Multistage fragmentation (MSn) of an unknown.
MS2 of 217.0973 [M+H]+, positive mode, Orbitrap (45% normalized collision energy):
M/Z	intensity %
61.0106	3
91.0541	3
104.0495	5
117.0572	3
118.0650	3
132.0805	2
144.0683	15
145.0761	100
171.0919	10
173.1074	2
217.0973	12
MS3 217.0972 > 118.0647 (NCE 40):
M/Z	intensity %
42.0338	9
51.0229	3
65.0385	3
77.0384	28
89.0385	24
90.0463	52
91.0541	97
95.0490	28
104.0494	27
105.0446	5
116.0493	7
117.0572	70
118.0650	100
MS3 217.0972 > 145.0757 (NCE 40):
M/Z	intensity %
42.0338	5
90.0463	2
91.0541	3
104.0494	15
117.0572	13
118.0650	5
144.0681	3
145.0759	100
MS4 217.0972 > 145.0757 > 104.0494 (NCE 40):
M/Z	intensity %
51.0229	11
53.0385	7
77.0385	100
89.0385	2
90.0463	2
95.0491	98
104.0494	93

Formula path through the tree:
C12H13N2O2+ -(C3H4O2)-> C9H9N2+ -(C2H3N)-> C7H6N+
Formula: C12H12N2O2
Smiles: CC(C(=O)O)n1ccnc1-c1ccccc1
